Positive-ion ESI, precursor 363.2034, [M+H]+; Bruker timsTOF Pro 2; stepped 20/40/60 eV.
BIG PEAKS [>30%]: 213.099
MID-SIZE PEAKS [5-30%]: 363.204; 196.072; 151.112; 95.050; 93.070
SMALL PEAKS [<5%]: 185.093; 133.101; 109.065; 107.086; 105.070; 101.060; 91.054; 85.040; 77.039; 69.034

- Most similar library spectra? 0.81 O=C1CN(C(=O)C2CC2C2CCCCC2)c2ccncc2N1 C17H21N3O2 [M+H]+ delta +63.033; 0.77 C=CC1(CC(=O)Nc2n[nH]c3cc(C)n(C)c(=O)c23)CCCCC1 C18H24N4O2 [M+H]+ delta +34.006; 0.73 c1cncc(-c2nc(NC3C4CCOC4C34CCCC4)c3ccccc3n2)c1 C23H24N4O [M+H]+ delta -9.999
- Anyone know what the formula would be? C18H26N4O4
- Report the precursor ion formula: C18H27N4O4+
- What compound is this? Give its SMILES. COC1COCC1n1cc(C(=O)NC23CC4CC(CC(O)(C4)C2)C3)nn1
